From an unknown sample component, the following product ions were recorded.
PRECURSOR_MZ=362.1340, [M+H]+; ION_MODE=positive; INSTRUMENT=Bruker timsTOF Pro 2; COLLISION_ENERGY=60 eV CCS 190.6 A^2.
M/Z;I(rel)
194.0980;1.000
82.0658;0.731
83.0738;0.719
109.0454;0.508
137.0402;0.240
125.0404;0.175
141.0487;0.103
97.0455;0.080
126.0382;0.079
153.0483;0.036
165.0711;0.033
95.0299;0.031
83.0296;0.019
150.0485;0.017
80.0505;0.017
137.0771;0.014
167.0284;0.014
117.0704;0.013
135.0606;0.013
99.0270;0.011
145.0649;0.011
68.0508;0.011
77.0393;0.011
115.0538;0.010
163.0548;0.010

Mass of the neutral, [M+H]+ basis: 362.1340 - 1.0073 = 361.1267 Da
Formula: C18H20FN3O2S, +1.9 ppm, RDBE 10 (one of 88 candidates at 10 ppm).
Here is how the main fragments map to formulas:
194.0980 C11H13FNO+, loss of C7H8N2OS
153.0483 C7H9N2S+, loss of C11H12FNO2
141.0487 C6H9N2S+, loss of C12H12FNO2
137.0402 C8H6FO+, loss of C10H15N3OS
125.0404 C7H6FO+, loss of C11H15N3OS
109.0454 C7H6F+, loss of C11H15N3O2S; fluorobenzyl
97.0455 C6H6F+, loss of C12H15N3O2S
83.0738 C5H9N+, loss of C13H12FN2O2S
82.0658 C5H8N+, loss of C13H13FN2O2S
The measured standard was N-{4H,5H,6H-cyclopenta[d][1,3]thiazol-2-yl}-2-[3-(3-fluorophenoxy)pyrrolidin-1-yl]acetamide (C18H20FN3O2S), SMILES O=C(CN1CCC(Oc2cccc(F)c2)C1)Nc1nc2c(s1)CCC2.
